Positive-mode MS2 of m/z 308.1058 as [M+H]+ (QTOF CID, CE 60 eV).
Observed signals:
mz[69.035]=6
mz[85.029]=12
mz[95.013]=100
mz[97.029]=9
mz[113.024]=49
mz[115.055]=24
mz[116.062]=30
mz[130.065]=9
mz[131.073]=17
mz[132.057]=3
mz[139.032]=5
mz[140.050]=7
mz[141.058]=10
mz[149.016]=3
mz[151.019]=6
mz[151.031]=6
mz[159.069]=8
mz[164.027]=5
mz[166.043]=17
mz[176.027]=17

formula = C16H18ClNO3
groups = ester, amide, benzene ring, aryl chloride
smiles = CCOC(=O)C1(C(=O)N2CCc3c(Cl)cccc3C2)CC1
